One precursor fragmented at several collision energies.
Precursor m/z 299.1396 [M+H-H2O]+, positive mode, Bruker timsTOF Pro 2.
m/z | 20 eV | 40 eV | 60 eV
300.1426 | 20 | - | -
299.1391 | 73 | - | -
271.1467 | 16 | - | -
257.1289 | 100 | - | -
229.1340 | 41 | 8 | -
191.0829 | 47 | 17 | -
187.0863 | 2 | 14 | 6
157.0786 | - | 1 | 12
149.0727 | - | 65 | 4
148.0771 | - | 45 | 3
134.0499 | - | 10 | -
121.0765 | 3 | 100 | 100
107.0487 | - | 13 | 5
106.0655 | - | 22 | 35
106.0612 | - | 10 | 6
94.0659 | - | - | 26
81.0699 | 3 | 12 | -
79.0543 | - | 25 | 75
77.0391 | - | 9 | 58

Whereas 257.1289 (C15H17N2O2+) is the most intense fragment under gentle conditions, 121.0765 (C7H9N2+) prevails under harsh ones.
1. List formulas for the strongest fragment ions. 271.1467 C16H19N2O2+, 257.1289 C15H17N2O2+, 229.1340 C14H17N2O+, 191.0829 C10H11N2O2+, 187.0863 C11H11N2O+, 157.0786 C10H9N2+, 149.0727 C8H9N2O+, 148.0771 C9H10NO+
2. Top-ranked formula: C17H20N2O4
3. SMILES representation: CC(=O)Nc1cc(NC(=O)C2CC=CCC2C(=O)O)ccc1C
